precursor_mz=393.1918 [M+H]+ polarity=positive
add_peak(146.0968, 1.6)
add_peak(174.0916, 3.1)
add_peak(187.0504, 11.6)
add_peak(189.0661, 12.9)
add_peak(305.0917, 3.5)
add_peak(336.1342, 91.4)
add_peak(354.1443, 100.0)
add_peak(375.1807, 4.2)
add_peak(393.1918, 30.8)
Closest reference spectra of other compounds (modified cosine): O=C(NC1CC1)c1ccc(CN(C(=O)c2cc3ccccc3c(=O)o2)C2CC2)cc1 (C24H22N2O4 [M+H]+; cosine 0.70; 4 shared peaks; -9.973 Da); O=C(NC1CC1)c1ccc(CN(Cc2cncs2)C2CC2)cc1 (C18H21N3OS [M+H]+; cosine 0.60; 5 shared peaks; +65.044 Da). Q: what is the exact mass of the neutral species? 392.1848. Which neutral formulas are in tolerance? C22H24N4O3 (-0.8 ppm), C16H25N8O2P (+1.8 ppm), C19H25FN4O4 (-3.7 ppm), C11H27ClF2N8O3 (-4.5 ppm); 45 CHNOPSFCl formulas within 5 ppm. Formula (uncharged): C22H24N4O3. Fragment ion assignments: 336.1342 C19H18N3O3+; 189.0661 C10H9N2O2+; 187.0504 C10H7N2O2+. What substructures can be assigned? amide, urea, benzene ring. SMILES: CN(Cc1ccc(C(=O)NC2CC2)cc1)C(=O)c1cccc(N2CCNC2=O)c1. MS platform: Orbitrap ID-X. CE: NCE 20.
